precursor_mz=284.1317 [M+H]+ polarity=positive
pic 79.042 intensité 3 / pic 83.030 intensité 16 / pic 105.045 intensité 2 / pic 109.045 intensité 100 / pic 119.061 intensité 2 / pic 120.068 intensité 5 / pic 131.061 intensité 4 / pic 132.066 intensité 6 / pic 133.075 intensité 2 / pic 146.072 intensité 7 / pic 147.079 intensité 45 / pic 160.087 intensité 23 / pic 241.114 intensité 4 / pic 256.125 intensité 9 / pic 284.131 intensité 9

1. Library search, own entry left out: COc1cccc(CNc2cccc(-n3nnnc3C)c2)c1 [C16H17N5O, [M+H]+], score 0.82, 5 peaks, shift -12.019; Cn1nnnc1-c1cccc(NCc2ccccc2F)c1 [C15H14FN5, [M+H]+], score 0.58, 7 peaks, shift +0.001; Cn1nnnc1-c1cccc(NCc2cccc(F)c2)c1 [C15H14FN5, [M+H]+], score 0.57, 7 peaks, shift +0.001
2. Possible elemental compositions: C15H14FN5 (+3.9 ppm), C12H18FN5S (-8.0 ppm), C13H24Cl2FN (-9.0 ppm); 21 CHNOPSFCl formulas within 10 ppm
3. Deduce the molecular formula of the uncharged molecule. C15H14FN5
4. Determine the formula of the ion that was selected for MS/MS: C15H15FN5+
5. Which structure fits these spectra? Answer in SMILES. Cc1nnnn1-c1cccc(NCc2ccccc2F)c1
6. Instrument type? Bruker timsTOF Pro 2
7. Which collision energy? stepped 20/40/60 eV
